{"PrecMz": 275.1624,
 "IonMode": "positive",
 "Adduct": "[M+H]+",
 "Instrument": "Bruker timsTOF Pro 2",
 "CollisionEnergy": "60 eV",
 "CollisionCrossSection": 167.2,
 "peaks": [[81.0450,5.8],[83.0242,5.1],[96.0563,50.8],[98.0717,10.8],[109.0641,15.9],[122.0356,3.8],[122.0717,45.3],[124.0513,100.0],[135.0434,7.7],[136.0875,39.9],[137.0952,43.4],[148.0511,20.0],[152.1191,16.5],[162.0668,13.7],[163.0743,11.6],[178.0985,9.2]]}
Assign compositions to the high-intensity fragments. 136.0875 C7H10N3+; 124.0513 C5H6N3O+; 96.0563 C4H6N3+. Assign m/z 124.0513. C5H6N3O+. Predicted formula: C13H18N6O. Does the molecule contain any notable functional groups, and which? urea, pyrazole. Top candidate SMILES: Cn1ccc(NC(=O)Nc2ccc(C(C)(C)C)nn2)n1.
